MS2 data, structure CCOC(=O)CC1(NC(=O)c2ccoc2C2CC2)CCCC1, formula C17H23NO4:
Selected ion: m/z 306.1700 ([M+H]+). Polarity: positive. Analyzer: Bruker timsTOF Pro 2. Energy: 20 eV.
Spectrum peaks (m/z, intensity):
135.045 100 C8H7O2+
152.071 82 C8H10NO2+
260.129 54 C15H18NO3+
107.050 18 C7H7O+
218.119 15 C13H16NO2+
306.171 11 C17H24NO4+
109.066 10 C7H9O+
155.107 4 C9H15O2+
124.040 3 C6H6NO2+
81.071 2 C6H9+
